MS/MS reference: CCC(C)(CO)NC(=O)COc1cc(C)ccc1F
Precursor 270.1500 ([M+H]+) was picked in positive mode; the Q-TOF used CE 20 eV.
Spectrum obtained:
111.0610   2 C7H8F+, 127.0558   4 C7H8FO+, 139.0558   71 C8H8FO+, 156.0827   5 C8H11FNO+, 184.0773   100 C9H11FNO2+, 270.1510   4 C14H21FNO3+
Ion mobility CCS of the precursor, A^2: 162.4
